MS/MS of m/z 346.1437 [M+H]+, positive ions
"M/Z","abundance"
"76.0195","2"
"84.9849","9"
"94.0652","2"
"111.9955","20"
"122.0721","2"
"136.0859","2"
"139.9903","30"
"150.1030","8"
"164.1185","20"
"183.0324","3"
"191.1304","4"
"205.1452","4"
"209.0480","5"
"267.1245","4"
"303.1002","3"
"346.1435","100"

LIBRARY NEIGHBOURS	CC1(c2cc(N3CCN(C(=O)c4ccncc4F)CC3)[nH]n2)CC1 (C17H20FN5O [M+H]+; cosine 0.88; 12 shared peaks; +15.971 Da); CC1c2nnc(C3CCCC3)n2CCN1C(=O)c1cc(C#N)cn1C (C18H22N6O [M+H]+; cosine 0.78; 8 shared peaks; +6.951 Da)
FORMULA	C17H20ClN5O
PRECURSOR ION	C17H21ClN5O+
FRAGMENTS	209.0480 C10H10ClN2O+; 164.1185 C9H14N3+; 150.1030 C8H12N3+; 139.9903 C6H3ClNO+; 111.9955 C5H3ClN+
SMILES	CC1(c2cc(N3CCN(C(=O)c4ccncc4Cl)CC3)[nH]n2)CC1
INSTRUMENT	Bruker timsTOF Pro 2
COLLISION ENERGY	stepped 20/40/60 eV
CCS	185.3
